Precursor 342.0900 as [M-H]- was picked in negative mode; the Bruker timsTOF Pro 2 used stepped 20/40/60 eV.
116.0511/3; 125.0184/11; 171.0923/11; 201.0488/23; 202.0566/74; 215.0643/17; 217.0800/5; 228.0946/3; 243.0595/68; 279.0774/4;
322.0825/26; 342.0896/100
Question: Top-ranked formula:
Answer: C15H16F3N3OS
Question: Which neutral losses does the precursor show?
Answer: FH (hydrogen fluoride) to 322.0825
Question: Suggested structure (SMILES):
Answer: Cc1[nH]c(SCC(=O)NCC(F)(F)F)nc1Cc1ccccc1
